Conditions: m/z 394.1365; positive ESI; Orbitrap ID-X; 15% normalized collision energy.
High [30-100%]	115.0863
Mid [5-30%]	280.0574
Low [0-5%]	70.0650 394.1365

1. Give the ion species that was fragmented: [M+H]+
2. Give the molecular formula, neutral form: C17H23N5O2S2
3. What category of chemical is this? Amino acids, peptides, and analogues
4. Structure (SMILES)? CC(C)(C)c1nc(-c2sc(NC(=O)N3CCCC3C(N)=O)nc2C)cs1
5. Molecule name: A66
